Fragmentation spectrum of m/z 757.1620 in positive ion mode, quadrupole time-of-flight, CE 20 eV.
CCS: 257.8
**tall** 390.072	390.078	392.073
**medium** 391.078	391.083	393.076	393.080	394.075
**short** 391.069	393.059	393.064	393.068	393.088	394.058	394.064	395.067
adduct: [2M+Na]+
formula: C17H19Cl2N3O2
